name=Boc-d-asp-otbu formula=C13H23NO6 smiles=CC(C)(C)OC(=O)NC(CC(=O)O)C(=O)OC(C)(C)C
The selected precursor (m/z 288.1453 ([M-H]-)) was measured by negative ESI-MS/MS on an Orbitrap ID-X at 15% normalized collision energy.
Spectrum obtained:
strong (>30%): 41.9980 [CNO-] 139.9982 [C5H2NO4-] 214.0712 [C9H12NO5-]
medium (5-30%): 170.0815 [C8H12NO3-] 171.0655 [C8H11O4-]
weak (<5%): 288.1445 [C13H22NO6-]
